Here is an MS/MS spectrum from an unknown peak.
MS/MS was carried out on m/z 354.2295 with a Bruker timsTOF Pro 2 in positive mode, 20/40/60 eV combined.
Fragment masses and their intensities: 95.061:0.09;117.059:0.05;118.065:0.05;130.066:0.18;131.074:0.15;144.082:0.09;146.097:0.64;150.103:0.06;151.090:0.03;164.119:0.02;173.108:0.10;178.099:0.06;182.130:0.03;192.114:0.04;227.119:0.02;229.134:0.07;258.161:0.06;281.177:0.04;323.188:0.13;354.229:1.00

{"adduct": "[M+H]+", "formula": "C20H27N5O", "smiles": "CN1C(=O)CCC(NC2CCc3cccnc3CC2)C1c1ccnn1C"}
